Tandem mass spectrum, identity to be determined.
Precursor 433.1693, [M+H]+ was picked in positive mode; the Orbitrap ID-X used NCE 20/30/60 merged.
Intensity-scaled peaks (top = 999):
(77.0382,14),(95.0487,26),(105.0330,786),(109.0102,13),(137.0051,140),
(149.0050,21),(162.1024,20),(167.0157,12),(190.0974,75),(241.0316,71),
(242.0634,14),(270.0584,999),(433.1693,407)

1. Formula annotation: C24H24N4O2S
2. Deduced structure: O=C(c1ccccc1)N1CCc2sc(C(=O)N3CCN(c4ccccn4)CC3)cc2C1
3. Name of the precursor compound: 1-{5-BENZOYL-4H,5H,6H,7H-THIENO[3,2-C]PYRIDINE-2-CARBONYL}-4-(PYRIDIN-2-YL)PIPERAZINE
